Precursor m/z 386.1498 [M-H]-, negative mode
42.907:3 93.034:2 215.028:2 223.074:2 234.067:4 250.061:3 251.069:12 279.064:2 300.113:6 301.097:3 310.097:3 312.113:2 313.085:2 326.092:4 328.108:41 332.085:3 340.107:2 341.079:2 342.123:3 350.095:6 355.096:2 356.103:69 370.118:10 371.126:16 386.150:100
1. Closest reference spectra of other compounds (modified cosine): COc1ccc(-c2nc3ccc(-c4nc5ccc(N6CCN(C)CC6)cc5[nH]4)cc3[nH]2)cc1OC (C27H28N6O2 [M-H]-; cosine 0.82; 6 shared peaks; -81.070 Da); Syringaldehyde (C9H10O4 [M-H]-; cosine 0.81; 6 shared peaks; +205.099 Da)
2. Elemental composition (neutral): C23H21N3O3
3. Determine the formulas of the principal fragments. 371.126 C22H17N3O3-, 370.118 C22H16N3O3-, 356.103 C21H14N3O3-, 328.108 C20H14N3O2-, 326.092 C20H12N3O2-
4. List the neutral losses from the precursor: CH3 (a methyl radical) to 371.126
5. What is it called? APS-2-79
6. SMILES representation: COc1cc2ncnc(Nc3ccc(Oc4ccccc4)cc3C)c2cc1OC
7. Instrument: Orbitrap ID-X
8. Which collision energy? NCE 20/45/60 merged
